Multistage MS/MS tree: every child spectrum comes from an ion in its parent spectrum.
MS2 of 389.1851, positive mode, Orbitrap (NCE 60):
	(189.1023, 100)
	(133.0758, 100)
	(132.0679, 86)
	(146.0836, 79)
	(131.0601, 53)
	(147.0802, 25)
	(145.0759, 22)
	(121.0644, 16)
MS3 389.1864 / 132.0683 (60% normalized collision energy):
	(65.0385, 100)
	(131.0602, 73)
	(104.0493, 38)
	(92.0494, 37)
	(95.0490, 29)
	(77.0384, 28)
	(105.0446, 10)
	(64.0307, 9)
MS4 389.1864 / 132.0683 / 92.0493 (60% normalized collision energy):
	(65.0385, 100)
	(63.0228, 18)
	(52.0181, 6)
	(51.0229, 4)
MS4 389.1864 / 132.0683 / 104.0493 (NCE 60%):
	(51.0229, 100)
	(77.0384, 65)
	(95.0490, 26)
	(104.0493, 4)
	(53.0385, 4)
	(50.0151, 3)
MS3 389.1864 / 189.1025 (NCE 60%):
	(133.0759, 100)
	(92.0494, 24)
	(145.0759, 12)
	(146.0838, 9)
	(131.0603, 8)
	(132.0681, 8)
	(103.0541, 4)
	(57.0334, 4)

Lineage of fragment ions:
C24H25N2O3+, minus C16H17O3 gives C8H8N2+, minus C2H2N gives C6H6N+
C24H25N2O3+, minus C16H17O3 gives C8H8N2+, minus CH2N gives C7H6N+
C24H25N2O3+, minus C13H12O2 gives C11H13N2O+
ADDUCT: [M+H]+
FORMULA: C24H24N2O3
SMILES: Cc1ccc(OCC(O)Cn2c(COc3ccccc3)nc3ccccc32)cc1
